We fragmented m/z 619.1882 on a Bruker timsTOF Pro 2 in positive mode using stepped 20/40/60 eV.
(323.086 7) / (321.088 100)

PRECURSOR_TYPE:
[2M+Na]+
neutral_monoisotopic_mass:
298.0987
Candidate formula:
C13H18N2O4S
